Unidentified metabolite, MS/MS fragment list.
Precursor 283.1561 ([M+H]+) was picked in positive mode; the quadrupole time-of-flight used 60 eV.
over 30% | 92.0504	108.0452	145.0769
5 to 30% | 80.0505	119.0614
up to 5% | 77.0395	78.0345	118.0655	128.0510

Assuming [M+H]+, subtracting the adduct gives 283.1561 - 1.0073 = 282.1488 Da for the neutral.
19 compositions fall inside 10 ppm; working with C16H18N4O (+2.7 ppm; RDBE 10).
Given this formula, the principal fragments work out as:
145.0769 C9H9N2+, loss of C7H10N2O
119.0614 C7H7N2+, loss of C9H12N2O
108.0452 C6H6NO+, loss of C10H13N3
92.0504 C6H6N+, loss of C10H13N3O
80.0505 C5H6N+, loss of C11H13N3O
Pretty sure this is CN(CCc1nc2ccccc2[nH]1)C(=O)c1cccn1C - formula checks out as C16H18N4O.
